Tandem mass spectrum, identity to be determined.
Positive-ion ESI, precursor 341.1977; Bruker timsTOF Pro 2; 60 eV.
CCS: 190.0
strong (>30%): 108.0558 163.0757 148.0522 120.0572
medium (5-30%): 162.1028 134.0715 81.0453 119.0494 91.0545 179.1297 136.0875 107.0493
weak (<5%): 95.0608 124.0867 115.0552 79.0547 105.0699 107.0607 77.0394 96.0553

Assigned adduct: [M+H]+. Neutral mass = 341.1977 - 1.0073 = 340.1904 Da.
formula_candidates=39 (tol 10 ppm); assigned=C19H24N4O2; error=+1.5 ppm; rdbe=10
Candidate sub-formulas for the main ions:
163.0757 C10H11O2+, loss of C9H14N4
162.1028 C9H12N3+, loss of C10H13NO2
134.0715 C7H8N3+, loss of C12H17NO2
120.0572 C6H6N3+, loss of C13H19NO2
119.0494 C8H7O+, loss of C11H18N4O
108.0558 C5H6N3+, loss of C14H19NO2
81.0453 C4H5N2+, loss of C15H20N2O2
Record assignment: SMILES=n1cccc(N2CCC(NC(=O)c3ccc(C(C)C)cc3O)CC2)n1; formula=C19H24N4O2
